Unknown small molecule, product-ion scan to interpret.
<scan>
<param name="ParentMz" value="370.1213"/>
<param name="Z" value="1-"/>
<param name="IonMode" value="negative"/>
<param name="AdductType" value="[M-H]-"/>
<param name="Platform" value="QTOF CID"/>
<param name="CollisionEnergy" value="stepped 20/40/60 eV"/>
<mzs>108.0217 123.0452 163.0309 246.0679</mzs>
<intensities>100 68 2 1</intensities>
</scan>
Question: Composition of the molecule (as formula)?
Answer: C19H18FN3O4
Question: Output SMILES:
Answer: COc1ccccc1OCCNC(=O)Cn1cnc2cc(F)ccc2c1=O
